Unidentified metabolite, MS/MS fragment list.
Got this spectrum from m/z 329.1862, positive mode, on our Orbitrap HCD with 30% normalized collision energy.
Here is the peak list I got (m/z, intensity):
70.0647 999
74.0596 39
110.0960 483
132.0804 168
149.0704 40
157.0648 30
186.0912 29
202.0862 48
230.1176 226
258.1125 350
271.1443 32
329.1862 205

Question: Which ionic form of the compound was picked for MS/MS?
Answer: [M+H]+
Question: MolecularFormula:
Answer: C19H24N2O3
Question: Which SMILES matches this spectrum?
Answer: c1ccc2c(c1)C1(CC2)CC(=O)N(CC(O)CN(C)C2CC2)C1=O
Question: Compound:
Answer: 1'-{3-[cyclopropyl(methyl)amino]-2-hydroxypropyl}-2,3-dihydrospiro[indene-1,3'-pyrrolidine]-2',5'-dione
